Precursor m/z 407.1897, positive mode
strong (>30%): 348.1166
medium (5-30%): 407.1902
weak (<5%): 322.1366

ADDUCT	[M+H]+
FORMULA	C20H24F2N4O3
FRAGMENTS	348.1166 C17H16F2N3O3+, 322.1366 C16H18F2N3O2+
SMILES	C1(CNC(=O)COc2ccc(F)cc2F)CCn2ncc(C(=O)NC(C)C)c2C1
NAME	5-{[2-(2,4-difluorophenoxy)acetamido]methyl}-N-(propan-2-yl)-4H,5H,6H,7H-pyrazolo[1,5-a]pyridine-3-carboxamide
INSTRUMENT	Bruker timsTOF Pro 2
COLLISION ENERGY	20 eV
CCS	199.4
